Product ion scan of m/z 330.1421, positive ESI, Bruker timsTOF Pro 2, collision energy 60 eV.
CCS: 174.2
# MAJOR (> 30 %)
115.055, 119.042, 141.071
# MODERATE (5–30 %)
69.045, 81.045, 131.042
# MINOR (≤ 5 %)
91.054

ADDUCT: [M+H]+
CANDIDATE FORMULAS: C18H17F2N3O (+2.6 ppm), C8H15F4N9O (+3.8 ppm), C18H20FN3S (-4.2 ppm), C12H19F4N3O3 (-4.3 ppm), C10H21F2N5O3S (+4.6 ppm); 46 CHNOPSFCl formulas within 10 ppm
FORMULA: C18H17F2N3O
FRAGMENTS: 131.042 C5H5F2N2+; 119.042 C4H5F2N2+; 81.045 C4H5N2+; 69.045 C3H5N2+
RDBE: 11
SMILES: CN(Cc1nccn1C(F)F)C(=O)Cc1ccc2ccccc2c1
